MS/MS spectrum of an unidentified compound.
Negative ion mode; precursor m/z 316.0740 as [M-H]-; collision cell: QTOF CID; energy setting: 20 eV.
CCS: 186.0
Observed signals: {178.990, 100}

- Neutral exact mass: 317.0819
- Report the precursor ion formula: C17H15ClNO3-
- Major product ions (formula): 178.990 C9H4ClO2-
- m/z 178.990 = C9H4ClO2-
- Neutral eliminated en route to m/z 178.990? C8H11NO
- Elemental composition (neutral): C17H16ClNO3
- Hydrogen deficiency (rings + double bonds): 10
- Key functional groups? amide; benzene ring; aryl chloride
- Molecular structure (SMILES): O=C(NC(C1CC1)C1CC1)c1cc(=O)c2cc(Cl)ccc2o1
